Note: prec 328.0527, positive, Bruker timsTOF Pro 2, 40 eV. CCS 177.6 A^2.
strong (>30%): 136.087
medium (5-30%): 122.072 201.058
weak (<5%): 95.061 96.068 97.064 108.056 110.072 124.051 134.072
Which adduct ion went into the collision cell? [M+H]+
Molecular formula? C13H14ClN3O3S
Tentative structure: O=S1(=O)CCc2nnc(COc3ccc(Cl)cc3)n2CC1
